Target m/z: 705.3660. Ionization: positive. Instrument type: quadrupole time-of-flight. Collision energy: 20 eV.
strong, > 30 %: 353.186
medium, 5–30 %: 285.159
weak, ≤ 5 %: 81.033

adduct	[2M+H]+
formula	C21H24N2O3
fragments	353.186 C21H25N2O3+, 285.159 C17H21N2O2+
groups	amide, lactam, benzene ring, furan
smiles	O=C(NCC1(c2ccccc2)CCC1)C1CC(=O)N(Cc2ccco2)C1
